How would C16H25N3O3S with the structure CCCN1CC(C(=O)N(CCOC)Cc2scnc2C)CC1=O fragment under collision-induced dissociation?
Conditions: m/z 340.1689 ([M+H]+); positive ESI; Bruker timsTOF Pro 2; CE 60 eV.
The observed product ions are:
{"mzs": [84.046, 85.011, 88.076, 102.038, 112.022, 146.022],
 "intensities": [3, 44, 4, 2, 100, 3],
 "annotation": ["C4H6NO+", "", "C4H10NO+", "", "C5H6NS+", ""]}
